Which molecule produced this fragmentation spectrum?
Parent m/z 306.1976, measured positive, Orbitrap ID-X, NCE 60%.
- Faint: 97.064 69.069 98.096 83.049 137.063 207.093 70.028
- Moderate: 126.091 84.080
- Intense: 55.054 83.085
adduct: [M+H]+
formula: C17H24FN3O
smiles: CC1CCN(C(=O)N2CCN(c3ccc(F)cc3)CC2)CC1
name: 4-(4-fluorophenyl)piperazinyl 4-methylpiperidyl ketone
